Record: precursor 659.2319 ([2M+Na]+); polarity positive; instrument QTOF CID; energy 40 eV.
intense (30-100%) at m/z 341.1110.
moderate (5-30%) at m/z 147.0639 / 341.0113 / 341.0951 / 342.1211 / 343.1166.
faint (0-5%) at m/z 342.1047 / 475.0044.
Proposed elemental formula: C16H18N2O5
Assigned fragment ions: 341.1110 C16H18N2NaO5+
What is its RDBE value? 9
